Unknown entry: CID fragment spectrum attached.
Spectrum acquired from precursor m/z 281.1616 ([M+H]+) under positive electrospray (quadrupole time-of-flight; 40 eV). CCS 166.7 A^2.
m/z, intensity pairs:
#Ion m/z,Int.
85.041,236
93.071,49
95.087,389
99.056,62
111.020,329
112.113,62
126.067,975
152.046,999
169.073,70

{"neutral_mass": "280.1535", "precursor_ion": "C13H21N4O3+", "fragments": "152.046 C6H6N3O2+, 126.067 C5H8N3O+, 95.087 C7H11+", "formula": "C13H20N4O3", "rdbe": "6", "groups": "alcohol, methoxy, urea, pyrimidine", "smiles": "COc1cc(NC(=O)NCC2(O)CCCCC2)ncn1"}
